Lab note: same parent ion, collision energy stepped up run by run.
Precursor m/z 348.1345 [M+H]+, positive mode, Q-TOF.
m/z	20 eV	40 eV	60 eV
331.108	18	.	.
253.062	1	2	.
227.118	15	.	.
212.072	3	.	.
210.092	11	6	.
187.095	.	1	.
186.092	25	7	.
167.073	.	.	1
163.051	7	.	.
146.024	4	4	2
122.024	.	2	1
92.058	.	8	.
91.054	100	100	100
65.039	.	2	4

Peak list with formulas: 331.108 C20H15N2O3+; 186.092 C12H12NO+; 91.054 C7H7+
Candidate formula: C20H17N3O3
Structure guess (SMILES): c1cccc(COc2ccc(C(=O)Nc3ccccc3C(N)=O)cn2)c1
Exam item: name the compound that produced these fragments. 6-(benzyloxy)-N-(2-carbamoylphenyl)pyridine-3-carboxamide
